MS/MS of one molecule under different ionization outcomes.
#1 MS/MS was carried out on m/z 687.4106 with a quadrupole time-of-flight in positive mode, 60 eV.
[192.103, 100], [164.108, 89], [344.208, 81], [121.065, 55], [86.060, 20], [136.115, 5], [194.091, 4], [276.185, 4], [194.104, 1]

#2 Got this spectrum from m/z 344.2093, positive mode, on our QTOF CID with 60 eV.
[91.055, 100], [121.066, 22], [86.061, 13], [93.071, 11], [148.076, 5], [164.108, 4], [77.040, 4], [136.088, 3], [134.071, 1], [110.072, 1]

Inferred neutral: 343.2017 from 687.4106 as [2M+H]+, 343.2020 from 344.2093 as [M+H]+
Question: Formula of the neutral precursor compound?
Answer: C18H25N5O2
Question: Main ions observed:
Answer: from the [M+H]+ precursor, 148.076 C9H10NO+; 121.066 C8H9O+; 93.071 C7H9+; 91.055 C7H7+; 86.061 C4H8NO+
Question: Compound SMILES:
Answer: Cc1nnc2n1CC(NCc1ccccc1OCC(=O)N(C)C)CC2
